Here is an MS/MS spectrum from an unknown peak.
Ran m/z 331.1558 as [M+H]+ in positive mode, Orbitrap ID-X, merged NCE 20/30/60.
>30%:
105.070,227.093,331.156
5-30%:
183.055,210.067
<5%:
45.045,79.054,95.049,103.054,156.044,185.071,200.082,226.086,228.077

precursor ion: C20H19N4O+
formula: C20H18N4O
rdbe: 14
smiles: CC(Nc1ncnc2[nH]c(-c3ccc(O)cc3)cc12)c1ccccc1
